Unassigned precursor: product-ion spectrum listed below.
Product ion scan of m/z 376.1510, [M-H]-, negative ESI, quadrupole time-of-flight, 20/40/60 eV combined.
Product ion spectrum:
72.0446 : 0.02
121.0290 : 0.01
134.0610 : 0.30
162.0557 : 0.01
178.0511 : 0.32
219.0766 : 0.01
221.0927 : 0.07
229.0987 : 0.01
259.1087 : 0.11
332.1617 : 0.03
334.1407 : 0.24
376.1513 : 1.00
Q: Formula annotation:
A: C18H23N3O6
Q: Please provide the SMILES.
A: CNC(=O)c1cccc(C(=O)N2CCOC(CN(CC(=O)O)C(C)=O)C2)c1
Q: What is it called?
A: 2-[N-({4-[3-(methylcarbamoyl)benzoyl]morpholin-2-yl}methyl)acetamido]acetic acid
